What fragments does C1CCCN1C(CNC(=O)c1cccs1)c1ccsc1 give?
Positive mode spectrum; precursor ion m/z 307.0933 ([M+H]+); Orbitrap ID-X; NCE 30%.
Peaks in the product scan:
          mz     Height %
=========================
     72.0806           11
    110.9897          100
    152.0160            3
    218.9937            5
    236.0199           48
